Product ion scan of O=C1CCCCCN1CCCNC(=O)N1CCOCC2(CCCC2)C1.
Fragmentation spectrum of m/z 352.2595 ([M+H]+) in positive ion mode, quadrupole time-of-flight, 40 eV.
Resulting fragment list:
big peaks:
126.092 [C7H12NO+]; 154.123 [C9H16NO+]; 156.139 [C9H18NO+]; 197.129 [C10H17N2O2+]
mid-size peaks:
95.086 [C7H11+]; 98.097 [C6H12N+]; 113.071 [C5H9N2O+]; 153.139 [C9H17N2+]; 179.118 [C10H15N2O+]
small peaks:
88.040 [C3H6NO2+]; 101.072 [C4H9N2O+]
Ion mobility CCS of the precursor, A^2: 189.8
